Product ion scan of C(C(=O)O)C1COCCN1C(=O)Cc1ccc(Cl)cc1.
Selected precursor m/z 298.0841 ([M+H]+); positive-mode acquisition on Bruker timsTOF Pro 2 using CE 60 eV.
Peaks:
- ABUNDANT [>30%]: 125.016 [C7H6Cl+]
- LESS ABUNDANT [5-30%]: 86.061 [C4H8NO+] 89.040 [C7H5+] 99.000
Ion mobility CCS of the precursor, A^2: 165.5
